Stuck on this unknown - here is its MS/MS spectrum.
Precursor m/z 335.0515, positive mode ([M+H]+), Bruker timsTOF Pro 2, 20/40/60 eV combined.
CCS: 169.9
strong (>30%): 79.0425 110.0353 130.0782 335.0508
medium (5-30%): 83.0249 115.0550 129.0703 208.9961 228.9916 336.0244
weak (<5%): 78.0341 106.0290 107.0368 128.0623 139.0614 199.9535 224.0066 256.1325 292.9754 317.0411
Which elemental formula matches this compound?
C14H15BrN4O
Structure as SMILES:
Cc1cc2c(cc1Br)CN(C(=O)c1ncn(C)n1)CC2
